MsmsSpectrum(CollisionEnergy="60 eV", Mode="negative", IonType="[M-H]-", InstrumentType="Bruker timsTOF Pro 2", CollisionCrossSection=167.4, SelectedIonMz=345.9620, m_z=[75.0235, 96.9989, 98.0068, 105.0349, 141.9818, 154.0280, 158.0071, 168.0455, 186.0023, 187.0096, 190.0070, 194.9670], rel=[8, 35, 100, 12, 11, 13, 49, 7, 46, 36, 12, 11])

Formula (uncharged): C12H10ClNO5S2
Give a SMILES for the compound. COc1cc(S(=O)(=O)Nc2ccsc2)c(Cl)cc1C(=O)O
